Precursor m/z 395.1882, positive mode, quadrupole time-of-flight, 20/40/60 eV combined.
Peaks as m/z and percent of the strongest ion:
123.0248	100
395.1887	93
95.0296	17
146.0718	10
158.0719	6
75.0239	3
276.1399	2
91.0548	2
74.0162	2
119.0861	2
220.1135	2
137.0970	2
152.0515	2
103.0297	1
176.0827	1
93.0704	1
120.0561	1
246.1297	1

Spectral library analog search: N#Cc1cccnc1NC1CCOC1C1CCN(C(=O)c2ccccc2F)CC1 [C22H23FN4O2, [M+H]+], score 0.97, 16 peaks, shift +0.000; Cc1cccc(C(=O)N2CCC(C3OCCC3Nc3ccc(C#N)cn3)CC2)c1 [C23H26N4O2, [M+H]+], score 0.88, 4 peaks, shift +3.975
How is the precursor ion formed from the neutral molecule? [M+H]+
If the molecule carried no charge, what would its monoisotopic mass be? 394.1805
Candidate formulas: C22H23FN4O2 (+1.1 ppm), C15H31N4O4PS (+1.4 ppm), C22H26N4OS (-4.6 ppm), C17H30O10 (-7.5 ppm), C13H27ClN8O4 (-8.8 ppm); 100 CHNOPSFCl formulas within 10 ppm
Best-fit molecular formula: C22H23FN4O2
Connectivity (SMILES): N#Cc1ccc(NC2CCOC2C2CCN(C(=O)c3ccccc3F)CC2)nc1
